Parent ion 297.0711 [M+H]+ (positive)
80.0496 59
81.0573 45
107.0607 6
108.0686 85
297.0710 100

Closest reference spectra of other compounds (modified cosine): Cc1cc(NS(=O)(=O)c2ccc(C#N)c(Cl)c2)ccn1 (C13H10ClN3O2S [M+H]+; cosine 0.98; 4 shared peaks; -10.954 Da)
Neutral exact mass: 296.0631
Assigned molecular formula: C13H13FN2O3S
Annotated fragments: 108.0686 C6H8N2+, 107.0607 C6H7N2+, 80.0496 C5H6N+
If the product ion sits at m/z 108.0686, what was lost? C7H6FO3S
Predicted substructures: methoxy; sulfonamide; benzene ring; pyridine; aryl fluoride
Molecular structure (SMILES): COc1cc(S(=O)(=O)Nc2ccc(C)nc2)ccc1F
Which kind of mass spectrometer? Bruker timsTOF Pro 2
Collision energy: stepped 20/40/60 eV
CCS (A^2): 168.4
